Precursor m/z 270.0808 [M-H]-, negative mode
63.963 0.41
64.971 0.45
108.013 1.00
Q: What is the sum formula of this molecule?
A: C12H17NO4S
Q: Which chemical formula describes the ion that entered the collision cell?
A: C12H16NO4S-
Q: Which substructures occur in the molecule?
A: carboxylic acid; sulfonamide; benzene ring
Q: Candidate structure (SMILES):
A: CC(C)c1ccc(C(=O)O)cc1S(=O)(=O)N(C)C
Q: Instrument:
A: Bruker timsTOF Pro 2
Q: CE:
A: 40 eV
Q: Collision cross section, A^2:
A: 164.9
